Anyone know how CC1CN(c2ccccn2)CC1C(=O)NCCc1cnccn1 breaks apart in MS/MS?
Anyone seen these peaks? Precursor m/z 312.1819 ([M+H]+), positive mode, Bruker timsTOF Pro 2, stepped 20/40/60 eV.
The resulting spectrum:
strong (>30%): 189.1027 [C11H13N2O+] 312.1828 [C17H22N5O+]
medium (5-30%): 78.0346 [C5H4N+] 107.0610 [C6H7N2+] 144.0813 [C10H10N+] 146.0841 [C9H10N2+] 161.1076 [C10H13N2+] 171.0923 [C11H11N2+]
